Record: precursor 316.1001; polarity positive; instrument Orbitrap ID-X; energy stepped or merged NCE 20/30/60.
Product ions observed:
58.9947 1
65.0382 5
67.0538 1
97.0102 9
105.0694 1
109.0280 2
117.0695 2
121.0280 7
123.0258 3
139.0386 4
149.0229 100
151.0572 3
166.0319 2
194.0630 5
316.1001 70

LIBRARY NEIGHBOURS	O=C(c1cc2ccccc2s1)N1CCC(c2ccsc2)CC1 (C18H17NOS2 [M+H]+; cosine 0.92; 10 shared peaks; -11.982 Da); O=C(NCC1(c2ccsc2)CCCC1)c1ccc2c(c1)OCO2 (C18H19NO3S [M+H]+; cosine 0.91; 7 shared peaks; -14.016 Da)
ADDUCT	[M+H]+
CANDIDATE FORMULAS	C17H17NO3S (-0.3 ppm), C12H18ClN5OS (+2.4 ppm), C10H17N7OS2 (-2.5 ppm), C11H18N5O2PS (+3.0 ppm); 25 CHNOPSFCl formulas within 5 ppm
FORMULA	C17H17NO3S
GROUPS	amide, benzene ring, piperidine, thiophene
SMILES	O=C(c1ccc2c(c1)OCO2)N1CCC(c2cccs2)CC1
